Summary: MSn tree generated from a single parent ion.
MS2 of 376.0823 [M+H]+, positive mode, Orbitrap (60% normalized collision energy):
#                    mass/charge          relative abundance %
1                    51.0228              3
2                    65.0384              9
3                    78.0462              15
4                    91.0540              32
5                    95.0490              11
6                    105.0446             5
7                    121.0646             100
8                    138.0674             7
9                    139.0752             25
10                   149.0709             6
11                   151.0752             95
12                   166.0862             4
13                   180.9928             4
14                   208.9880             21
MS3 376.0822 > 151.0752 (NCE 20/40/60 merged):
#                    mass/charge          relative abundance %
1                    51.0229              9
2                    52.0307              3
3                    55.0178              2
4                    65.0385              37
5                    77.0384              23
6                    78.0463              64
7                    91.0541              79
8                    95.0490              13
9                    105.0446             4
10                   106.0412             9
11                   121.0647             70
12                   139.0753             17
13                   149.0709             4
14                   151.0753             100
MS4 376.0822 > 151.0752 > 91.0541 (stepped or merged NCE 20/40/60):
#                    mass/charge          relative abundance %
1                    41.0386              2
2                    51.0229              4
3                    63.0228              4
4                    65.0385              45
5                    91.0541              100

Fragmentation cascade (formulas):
C16H17F3NO4S+ -(C7H6F3NO2S)-> C9H11O2+ -(C2H4O2)-> C7H7+
1. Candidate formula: C16H16F3NO4S
2. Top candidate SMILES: COc1ccc(CN[S+]([O-])c2ccc(OC(F)(F)F)cc2)c(OC)c1
